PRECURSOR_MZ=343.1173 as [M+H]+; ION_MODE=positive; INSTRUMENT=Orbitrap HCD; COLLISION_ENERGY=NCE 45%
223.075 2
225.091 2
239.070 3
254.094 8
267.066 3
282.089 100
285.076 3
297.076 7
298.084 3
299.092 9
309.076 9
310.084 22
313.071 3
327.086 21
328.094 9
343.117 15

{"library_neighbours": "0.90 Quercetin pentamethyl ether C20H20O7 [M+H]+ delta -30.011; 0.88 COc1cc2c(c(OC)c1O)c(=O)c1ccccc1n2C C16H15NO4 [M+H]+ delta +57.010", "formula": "C19H18O6", "class": "Flavonoids", "smiles": "COc1ccc(-c2oc3cc(OC)cc(OC)c3c(=O)c2OC)cc1", "name": "Tetramethylkaempferol", "main_family": "Zingiberaceae"}
